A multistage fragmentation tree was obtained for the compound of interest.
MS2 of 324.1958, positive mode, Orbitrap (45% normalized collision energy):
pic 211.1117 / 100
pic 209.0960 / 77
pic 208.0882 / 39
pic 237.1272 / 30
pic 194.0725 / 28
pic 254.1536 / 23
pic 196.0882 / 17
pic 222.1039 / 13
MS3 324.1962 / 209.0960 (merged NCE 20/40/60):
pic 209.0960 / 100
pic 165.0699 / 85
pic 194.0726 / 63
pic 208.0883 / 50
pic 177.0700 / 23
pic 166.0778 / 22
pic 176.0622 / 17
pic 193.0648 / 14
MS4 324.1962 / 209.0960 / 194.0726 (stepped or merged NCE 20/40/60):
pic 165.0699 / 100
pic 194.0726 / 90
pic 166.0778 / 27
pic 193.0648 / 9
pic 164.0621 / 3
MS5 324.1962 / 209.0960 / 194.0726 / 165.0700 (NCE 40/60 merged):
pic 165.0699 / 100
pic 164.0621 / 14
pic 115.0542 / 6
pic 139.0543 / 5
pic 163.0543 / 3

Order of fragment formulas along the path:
C21H26NO2+, minus C6H13NO gives C15H13O+, minus CH3 gives C14H10O+, minus CHO gives C13H9+
1. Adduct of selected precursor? [M+H]+
2. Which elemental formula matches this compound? C21H25NO2
3. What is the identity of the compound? 1-[5-(4-METHOXYPHENYL)-1-METHYL-1,2,3,4-TETRAHYDROISOQUINOLIN-2-YL]BUTAN-1-ONE
4. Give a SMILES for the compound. CCCC(=O)N1CCc2c(-c3ccc(OC)cc3)cccc2C1C
